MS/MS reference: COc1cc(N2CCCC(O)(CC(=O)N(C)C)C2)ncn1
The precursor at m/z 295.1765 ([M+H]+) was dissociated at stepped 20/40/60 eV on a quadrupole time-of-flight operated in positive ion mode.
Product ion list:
mass 295.177 | h 100 | annotation C14H23N4O3+; mass 277.166 | h 40 | annotation C14H21N4O2+; mass 232.108 | h 17 | annotation C12H14N3O2+; mass 208.109 | h 78 | annotation C10H14N3O2+; mass 204.114 | h 58 | annotation C11H14N3O+; mass 152.107 | h 6 | annotation C9H14NO+; mass 138.066 | h 17 | annotation C6H8N3O+; mass 137.058 | h 7 | annotation C8H9O2+; mass 136.051 | h 11 | annotation C6H6N3O+; mass 109.040 | h 6 | annotation C5H5N2O+; mass 96.081 | h 11 | annotation C6H10N+; mass 72.045 | h 6 | annotation C3H6NO+
